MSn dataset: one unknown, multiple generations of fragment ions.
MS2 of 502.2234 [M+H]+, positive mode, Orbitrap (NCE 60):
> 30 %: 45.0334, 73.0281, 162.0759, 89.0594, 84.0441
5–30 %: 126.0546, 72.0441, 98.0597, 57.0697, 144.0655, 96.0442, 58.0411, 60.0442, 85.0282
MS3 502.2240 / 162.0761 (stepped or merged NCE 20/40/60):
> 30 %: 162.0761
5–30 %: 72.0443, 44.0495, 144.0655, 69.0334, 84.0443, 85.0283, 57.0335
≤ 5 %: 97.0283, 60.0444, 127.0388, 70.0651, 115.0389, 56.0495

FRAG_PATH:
C18H36N3O13+, minus C12H24N2O9 gives C6H12NO4+
FORMULA: C18H35N3O13
SMILES: NC1C(OC2C(CO)OC(OC3C(CO)OC(O)C(N)C3O)C(N)C2O)OC(CO)C(O)C1O
NAME: D-Glucosaminide
